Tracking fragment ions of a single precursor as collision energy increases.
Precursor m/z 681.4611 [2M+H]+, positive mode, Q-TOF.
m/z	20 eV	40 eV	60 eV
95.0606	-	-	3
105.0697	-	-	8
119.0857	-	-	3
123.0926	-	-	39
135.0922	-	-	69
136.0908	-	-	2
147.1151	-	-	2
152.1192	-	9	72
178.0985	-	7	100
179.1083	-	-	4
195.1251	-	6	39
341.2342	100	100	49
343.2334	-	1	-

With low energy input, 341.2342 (C20H29N4O+) is the prominent product ion; with high energy input, 178.0985 (C9H12N3O+) is.
1. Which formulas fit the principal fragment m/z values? 341.2342 C20H29N4O+, 195.1251 C9H15N4O+, 178.0985 C9H12N3O+, 152.1192 C8H14N3+, 135.0922 C8H11N2+, 123.0926 C7H11N2+
2. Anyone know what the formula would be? C20H28N4O
3. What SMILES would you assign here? Cc1ccc(C(C)(C)CNC(=O)N2CCC(c3cnn(C)c3)C2)cc1
